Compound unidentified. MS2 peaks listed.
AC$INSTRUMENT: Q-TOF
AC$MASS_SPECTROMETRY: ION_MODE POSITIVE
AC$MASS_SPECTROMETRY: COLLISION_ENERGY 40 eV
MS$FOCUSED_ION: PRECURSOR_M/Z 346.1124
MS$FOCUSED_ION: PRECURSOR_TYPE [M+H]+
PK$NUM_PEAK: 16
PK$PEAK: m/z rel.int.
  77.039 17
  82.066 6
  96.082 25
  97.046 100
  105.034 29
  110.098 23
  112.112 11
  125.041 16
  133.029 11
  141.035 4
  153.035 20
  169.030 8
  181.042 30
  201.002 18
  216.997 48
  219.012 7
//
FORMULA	C15H20FNO5S
SMILES	Cc1cc(C(=O)O)c(F)c(S(=O)(=O)N2CC(C)C(C)(CO)C2)c1
